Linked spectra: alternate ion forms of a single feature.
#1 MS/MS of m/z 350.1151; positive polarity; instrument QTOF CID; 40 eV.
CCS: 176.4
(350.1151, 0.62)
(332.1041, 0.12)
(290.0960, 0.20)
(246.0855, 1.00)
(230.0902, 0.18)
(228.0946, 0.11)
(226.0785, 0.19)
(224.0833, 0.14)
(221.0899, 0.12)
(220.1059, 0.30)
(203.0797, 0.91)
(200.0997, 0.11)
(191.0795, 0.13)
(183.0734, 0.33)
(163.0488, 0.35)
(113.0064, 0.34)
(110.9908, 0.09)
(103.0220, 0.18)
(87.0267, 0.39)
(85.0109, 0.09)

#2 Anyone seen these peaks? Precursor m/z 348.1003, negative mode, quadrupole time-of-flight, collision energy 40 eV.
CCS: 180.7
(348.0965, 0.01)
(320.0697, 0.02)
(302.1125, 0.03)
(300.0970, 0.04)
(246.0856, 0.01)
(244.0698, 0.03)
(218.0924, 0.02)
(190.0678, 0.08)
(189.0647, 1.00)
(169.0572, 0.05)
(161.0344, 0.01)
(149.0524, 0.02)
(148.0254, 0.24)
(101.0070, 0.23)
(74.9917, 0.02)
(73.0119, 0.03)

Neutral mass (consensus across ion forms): 349.1078 from 350.1151 as [M+H]+; 349.1076 from 348.1003 as [M-H]-
Candidate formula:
C14H18F3N3O2S
Label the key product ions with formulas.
from the [M+H]+ precursor, 246.0855 C10H11F3N3O+, 203.0797 C9H10F3N2+, 183.0734 C9H9F2N2+, 163.0488 C6H6F3N2+, 87.0267 C4H7S+
Structure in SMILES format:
O=C(NCC1CCc2nc(C(F)(F)F)cn2C1)C1(O)CCSC1
Q: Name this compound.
3-hydroxy-N-{[2-(trifluoromethyl)-5H,6H,7H,8H-imidazo[1,2-a]pyridin-6-yl]methyl}thiolane-3-carboxamide
